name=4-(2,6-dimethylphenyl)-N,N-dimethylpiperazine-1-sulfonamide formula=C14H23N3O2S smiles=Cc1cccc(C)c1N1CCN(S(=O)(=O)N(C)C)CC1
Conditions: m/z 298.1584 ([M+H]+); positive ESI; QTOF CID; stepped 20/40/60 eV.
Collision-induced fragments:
298.1587 45 | 190.1466 11 | 189.1390 8 | 148.1126 100 | 146.0967 3 | 133.0887 7 | 132.0810 10 | 105.0700 8 | 79.0541 2
Collision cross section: 163.2
